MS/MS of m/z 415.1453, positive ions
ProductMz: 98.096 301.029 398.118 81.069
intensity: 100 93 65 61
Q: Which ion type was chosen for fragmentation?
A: [M+H]+
Q: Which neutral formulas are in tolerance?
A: C11H23ClN8O7 (+0.5 ppm), C17H20F6N2O3 (+0.5 ppm), C17H26N4O4S2 (-3.7 ppm); 96 CHNOPSFCl formulas within 5 ppm
Q: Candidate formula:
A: C17H20F6N2O3
Q: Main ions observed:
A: 398.118 C17H18F6NO3+, 98.096 C6H12N+, 81.069 C6H9+
Q: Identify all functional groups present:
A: amide, secondary amine, benzene ring, piperidine, trifluoromethyl
Q: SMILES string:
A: O=C(NCC1CCCCN1)c1cc(OCC(F)(F)F)ccc1OCC(F)(F)F
Q: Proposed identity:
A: flecainide
Q: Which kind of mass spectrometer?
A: Orbitrap ID-X
Q: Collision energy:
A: 45% (normalized)
